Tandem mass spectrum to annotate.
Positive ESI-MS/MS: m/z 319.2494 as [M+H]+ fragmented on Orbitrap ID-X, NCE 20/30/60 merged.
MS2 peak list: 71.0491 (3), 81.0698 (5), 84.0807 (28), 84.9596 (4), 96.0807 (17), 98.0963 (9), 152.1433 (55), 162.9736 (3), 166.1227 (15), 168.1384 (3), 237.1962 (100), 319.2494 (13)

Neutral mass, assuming [M+H]+: 319.2494 - 1.0073 = 318.2421 Da.
There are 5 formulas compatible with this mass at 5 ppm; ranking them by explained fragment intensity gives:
C18H30N4O +0.5 ppm, 97%
C15H31FN4O2 -3.1 ppm, 50%
C16H35N2O2P -4.7 ppm, 50%
C17H34O5 +4.7 ppm, 1%
C18H38S2 +2.0 ppm, 0%
Since C18H30N4O explains more fragment intensity than any rival, it was chosen (+0.5 ppm, RDBE 6).
Taking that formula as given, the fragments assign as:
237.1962 C14H25N2O+, loss of C4H6N2
166.1227 C10H16NO+, loss of C8H15N3
152.1433 C10H18N+, loss of C8H13N3O
98.0963 C6H12N+, loss of C12H19N3O
96.0807 C6H10N+, loss of C12H21N3O
84.0807 C5H10N+, loss of C13H21N3O; tetrahydropyridinium (piperidine type)
81.0698 C6H9+, loss of C12H22N4O
71.0491 C4H7O+, loss of C14H24N4
Substructure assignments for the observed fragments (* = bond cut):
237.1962 *CCCC(=O)N1CCC(CN2CCCC2)CC1
166.1227 *CCCC(=O)N1CCC(C*)CC1
152.1433 *CCC(CC*)CN1CCCC1
84.0807 *CN1CCCC1
ID: Cc1nccn1CCCC(=O)N1CCC(CN2CCCC2)CC1  FORMULA: C18H30N4O
